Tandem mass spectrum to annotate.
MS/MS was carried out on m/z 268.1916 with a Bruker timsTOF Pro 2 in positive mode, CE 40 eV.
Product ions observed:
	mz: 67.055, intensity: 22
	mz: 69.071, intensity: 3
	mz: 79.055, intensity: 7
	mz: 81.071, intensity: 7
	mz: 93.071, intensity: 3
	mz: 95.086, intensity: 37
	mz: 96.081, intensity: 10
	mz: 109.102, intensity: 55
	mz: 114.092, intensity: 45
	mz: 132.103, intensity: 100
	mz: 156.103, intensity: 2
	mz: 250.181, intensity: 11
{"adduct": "[M+H]+", "neutral_mass": "267.1834", "formula": "C15H25NO3", "smiles": "O=C(CC1CC2CCC1C2)N1C(CO)CCC1CO"}
